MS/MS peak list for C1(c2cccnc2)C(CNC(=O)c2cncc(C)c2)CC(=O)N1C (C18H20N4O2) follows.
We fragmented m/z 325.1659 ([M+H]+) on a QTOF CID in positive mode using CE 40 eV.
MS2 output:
m/z 92.0499,88|117.0579,2|118.0653,11|119.0735,4|120.0448,100|130.0659,5|132.0814,6|146.0606,11|149.0715,9|158.0602,2|177.1027,25.
Ion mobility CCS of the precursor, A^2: 185.1
